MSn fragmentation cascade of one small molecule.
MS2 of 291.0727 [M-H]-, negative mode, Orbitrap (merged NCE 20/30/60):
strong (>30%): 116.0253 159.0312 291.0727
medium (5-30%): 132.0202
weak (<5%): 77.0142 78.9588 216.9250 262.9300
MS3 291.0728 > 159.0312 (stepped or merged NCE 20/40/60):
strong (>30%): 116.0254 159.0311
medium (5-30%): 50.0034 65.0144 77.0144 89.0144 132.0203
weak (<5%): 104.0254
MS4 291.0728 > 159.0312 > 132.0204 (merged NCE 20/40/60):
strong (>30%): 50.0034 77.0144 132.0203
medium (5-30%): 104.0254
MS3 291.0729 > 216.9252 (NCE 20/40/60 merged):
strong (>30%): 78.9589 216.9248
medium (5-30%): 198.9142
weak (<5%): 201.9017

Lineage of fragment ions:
C12H11N4O5- -(C5H8O4)-> C7H3N4O- -(CHN)-> C6H2N3O-
Molecular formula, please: C12H12N4O5
Which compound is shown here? Jaspamycin
Predicted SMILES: N#Cc1cn(C2OC(CO)C(O)C2O)c2nc[nH]c(=O)c12
